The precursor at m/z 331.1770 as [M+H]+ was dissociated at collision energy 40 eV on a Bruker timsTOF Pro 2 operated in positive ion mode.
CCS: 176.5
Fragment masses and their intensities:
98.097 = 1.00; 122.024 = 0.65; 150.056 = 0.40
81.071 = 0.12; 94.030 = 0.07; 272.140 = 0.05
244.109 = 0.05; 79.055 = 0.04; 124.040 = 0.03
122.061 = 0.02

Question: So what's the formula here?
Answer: C17H22N4O3
Question: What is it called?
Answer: N-{1-[5-(2-ethoxypyridin-3-yl)-1,2,4-oxadiazol-3-yl]cyclohexyl}acetamide
Question: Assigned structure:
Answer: CCOc1ncccc1-c1nc(C2(NC(C)=O)CCCCC2)no1
